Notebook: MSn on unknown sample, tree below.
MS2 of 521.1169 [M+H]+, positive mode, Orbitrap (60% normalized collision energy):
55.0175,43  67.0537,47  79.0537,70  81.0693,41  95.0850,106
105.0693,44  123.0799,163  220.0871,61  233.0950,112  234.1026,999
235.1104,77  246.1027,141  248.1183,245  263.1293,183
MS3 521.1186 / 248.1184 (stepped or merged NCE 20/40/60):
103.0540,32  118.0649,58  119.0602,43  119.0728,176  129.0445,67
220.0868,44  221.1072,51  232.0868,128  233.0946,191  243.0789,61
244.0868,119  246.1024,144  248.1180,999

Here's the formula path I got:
C26H26BrN4O3+, minus C10H12BrNO3 gives C16H14N3+
formula	C26H25BrN4O3
name	Zaurategrast
smiles	O=C(O)C(Cc1ccc(Nc2nccc3ccncc23)cc1)NC1=C(Br)C(=O)C12CCCCC2
